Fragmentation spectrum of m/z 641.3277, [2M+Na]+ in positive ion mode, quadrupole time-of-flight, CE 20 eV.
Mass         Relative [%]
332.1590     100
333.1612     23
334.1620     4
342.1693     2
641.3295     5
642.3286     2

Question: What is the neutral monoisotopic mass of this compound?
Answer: 309.1689
Question: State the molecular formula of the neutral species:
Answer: C15H23N3O4
